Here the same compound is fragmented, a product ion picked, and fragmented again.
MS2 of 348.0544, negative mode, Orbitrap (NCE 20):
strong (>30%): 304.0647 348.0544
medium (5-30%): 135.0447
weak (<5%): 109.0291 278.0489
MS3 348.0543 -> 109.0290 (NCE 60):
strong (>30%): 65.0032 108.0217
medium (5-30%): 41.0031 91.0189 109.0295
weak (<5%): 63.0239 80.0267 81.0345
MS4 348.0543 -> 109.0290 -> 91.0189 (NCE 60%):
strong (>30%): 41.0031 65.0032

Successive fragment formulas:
C16H14NO6S- -(C10H9NO4S)-> C6H5O2- -(H2O)-> C6H3O-
- Ionized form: [M-H]-
- Give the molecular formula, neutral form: C16H15NO6S
- Proposed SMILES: O=C(O)c1ccc(CNS(=O)(=O)c2ccc3c(c2)OCCO3)cc1
